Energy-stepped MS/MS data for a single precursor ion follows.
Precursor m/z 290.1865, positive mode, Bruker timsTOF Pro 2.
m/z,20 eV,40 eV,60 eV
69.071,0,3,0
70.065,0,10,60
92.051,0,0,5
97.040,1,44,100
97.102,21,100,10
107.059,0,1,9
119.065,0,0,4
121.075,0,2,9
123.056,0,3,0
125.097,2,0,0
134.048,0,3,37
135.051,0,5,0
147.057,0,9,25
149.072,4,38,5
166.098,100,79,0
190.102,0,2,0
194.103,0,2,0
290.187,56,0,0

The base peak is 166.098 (C8H12N3O+) when the collision energy is low and 97.040 (C4H5N2O+) when it is high.
Adduct: [M+H-NH3]+
Fragments: 166.098 C8H12N3O+; 149.072 C8H9N2O+; 134.048 C7H6N2O+; 97.040 C4H5N2O+; 70.065 C4H8N+
Formula: C16H26N4O2
Smiles: Cc1nc(CN2CCN(C(=O)CCNC3CC3)CC2)oc1C
